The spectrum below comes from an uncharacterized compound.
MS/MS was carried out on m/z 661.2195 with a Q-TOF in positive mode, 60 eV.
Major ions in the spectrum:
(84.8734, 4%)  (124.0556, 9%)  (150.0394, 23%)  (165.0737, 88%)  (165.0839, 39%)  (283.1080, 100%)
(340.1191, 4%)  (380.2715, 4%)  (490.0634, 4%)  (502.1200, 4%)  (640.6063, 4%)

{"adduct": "[2M+H]+", "precursor_ion": "C28H45N4O6S4+", "formula": "C14H22N2O3S2", "rdbe": "5", "smiles": "CCS(=O)(=O)NCC(=O)NCc1cc2c(s1)CCCCC2", "name": "N-({4H,5H,6H,7H,8H-cyclohepta[b]thiophen-2-yl}methyl)-2-ethanesulfonamidoacetamide"}
